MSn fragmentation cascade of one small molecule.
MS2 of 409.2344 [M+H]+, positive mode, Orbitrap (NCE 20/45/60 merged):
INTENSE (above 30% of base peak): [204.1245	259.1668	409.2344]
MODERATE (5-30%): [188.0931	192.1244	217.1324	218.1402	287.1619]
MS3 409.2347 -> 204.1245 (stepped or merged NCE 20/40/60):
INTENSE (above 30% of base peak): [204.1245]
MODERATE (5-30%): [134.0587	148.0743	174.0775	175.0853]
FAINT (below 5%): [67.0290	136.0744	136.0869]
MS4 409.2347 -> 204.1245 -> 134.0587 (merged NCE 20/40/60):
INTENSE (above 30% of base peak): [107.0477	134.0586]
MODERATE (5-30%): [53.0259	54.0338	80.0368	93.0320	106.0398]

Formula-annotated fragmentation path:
C22H29N6O2+ -(C12H15NO2)-> C10H14N5+ -(C4H8N)-> C6H6N4+
- Empirical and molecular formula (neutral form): C22H28N6O2
- Record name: 1-(4-{3-METHYL-5-PROPYL-[1,2,4]TRIAZOLO[4,3-A]PYRIMIDIN-7-YL}PIPERAZIN-1-YL)-2-PHENOXYPROPAN-1-ONE
- Propose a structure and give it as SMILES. N1(C(=O)C(C)Oc2ccccc2)CCN(c2cc(CCC)n3c(C)nnc3n2)CC1
